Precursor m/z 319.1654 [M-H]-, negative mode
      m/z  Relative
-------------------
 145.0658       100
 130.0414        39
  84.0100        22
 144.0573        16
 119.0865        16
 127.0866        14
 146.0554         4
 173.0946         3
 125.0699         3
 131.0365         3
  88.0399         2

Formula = C17H24N2O4
Fragments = 145.0658 C10H9O-, 130.0414 C9H6O-, 84.0100 C3H2NO2-
Smiles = O=C(Cc1cc(C)ccc1C)N1CC(O)C(N(C)CC(=O)O)C1
Name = 2-{[(4R)-1-[2-(2,5-dimethylphenyl)acetyl]-4-hydroxypyrrolidin-3-yl](methyl)amino}acetic acid
Instrument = Bruker timsTOF Pro 2
Collision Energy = 60 eV
Ccs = 186.2
